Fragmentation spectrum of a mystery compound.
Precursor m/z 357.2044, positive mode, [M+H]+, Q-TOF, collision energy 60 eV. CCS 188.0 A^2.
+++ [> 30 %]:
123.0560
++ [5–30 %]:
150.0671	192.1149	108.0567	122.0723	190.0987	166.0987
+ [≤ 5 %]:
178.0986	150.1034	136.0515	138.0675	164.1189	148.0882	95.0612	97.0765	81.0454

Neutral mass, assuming [M+H]+: 357.2044 - 1.0073 = 356.1971 Da.
Elemental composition C18H24N6O2 (+2.9 ppm, RDBE 10), picked from 48 formulas within 10 ppm.
Observed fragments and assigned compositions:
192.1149 C10H14N3O+, loss of C8H11N3O
190.0987 C10H12N3O+, loss of C8H13N3O
166.0987 C8H12N3O+, loss of C10H13N3O
150.0671 C7H8N3O+, loss of C11H17N3O
123.0560 C6H7N2O+, loss of C12H18N4O
122.0723 C6H8N3+, loss of C12H17N3O2
108.0567 C5H6N3+, loss of C13H19N3O2
With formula C18H24N6O2, the structure that explains the spectrum is Cc1cc(C(=O)N2CCOC(c3ccnc(N4CCCC4)n3)C2)n(C)n1.
FYI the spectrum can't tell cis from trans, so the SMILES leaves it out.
